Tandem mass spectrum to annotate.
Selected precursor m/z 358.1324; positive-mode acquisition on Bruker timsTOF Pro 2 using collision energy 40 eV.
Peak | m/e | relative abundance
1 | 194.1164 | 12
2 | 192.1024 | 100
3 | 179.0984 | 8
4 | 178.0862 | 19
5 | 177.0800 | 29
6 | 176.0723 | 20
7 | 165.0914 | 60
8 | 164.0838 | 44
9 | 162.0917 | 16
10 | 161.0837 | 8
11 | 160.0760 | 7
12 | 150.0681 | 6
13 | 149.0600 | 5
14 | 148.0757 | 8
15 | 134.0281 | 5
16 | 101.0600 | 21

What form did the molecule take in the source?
[M+H]+
Molecular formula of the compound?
C16H23NO6S
Give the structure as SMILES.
COc1cc2c(cc1OC)CN(S(=O)(=O)CCCOC(C)=O)CC2
